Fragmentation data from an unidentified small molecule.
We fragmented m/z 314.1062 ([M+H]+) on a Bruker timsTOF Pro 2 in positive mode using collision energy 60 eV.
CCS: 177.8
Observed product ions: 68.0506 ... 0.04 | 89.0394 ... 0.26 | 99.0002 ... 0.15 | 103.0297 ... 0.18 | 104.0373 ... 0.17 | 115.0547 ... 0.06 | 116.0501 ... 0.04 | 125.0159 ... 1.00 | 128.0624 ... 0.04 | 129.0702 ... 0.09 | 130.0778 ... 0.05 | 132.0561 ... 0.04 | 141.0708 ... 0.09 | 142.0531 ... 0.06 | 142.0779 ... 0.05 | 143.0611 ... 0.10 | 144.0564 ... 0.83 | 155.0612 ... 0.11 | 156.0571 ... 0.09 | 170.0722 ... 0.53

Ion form [M+H]+; neutral M computed as 314.1062 - 1.0073 = 313.0989.
Mass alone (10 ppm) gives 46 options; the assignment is C17H16ClN3O, error +2.3 ppm, RDBE 11.
Identify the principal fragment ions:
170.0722 C9H13ClN+, loss of C8H4N2O
155.0612 C10H7N2+, loss of C7H10ClNO
144.0564 C8H6N3+, loss of C9H11ClO
125.0159 C7H6Cl+, loss of C10H11N3O; chlorobenzyl
104.0373 C6H4N2+, loss of C11H13ClNO
103.0297 C6H3N2+, loss of C11H14ClNO
89.0394 C7H5+, loss of C10H12ClN3O
Explained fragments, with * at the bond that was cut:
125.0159 *Cc1cccc(Cl)c1
104.0373 *c1cc(C#N)ccn1
103.0297 *c1cc(C#N)ccn1
89.0394 *Cc1cccc(*)c1
The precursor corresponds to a C17H16ClN3O species with structure N#Cc1ccnc(N2CCC(O)(Cc3cccc(Cl)c3)C2)c1.
